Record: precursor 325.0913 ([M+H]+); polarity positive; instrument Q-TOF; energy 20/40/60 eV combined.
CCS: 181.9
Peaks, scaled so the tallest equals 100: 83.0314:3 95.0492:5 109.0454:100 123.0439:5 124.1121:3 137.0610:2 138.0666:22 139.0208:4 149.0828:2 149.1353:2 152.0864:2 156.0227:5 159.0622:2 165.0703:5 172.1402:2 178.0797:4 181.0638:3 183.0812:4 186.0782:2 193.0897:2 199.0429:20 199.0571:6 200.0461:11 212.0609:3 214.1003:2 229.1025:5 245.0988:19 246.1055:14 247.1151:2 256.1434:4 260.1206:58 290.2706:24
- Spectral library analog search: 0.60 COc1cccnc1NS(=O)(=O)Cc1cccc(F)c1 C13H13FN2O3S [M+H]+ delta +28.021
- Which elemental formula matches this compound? C16H17FO4S
- List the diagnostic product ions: 109.0454 = fluorobenzyl
- Molecular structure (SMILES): C(c1ccccc1F)S(=O)(=O)c1cc(OC)c(OC)cc1C
- Which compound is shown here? 1-[(2-fluorophenyl)methanesulfonyl]-4,5-dimethoxy-2-methylbenzene
